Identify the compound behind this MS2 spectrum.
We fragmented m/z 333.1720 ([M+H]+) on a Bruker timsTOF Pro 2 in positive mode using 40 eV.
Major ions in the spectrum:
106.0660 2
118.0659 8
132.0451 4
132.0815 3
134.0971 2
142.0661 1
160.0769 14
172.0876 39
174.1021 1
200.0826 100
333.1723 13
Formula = C20H20N4O
Smiles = Cn1c(CC(=O)N2CCCc3ccccc32)nnc1-c1ccccc1
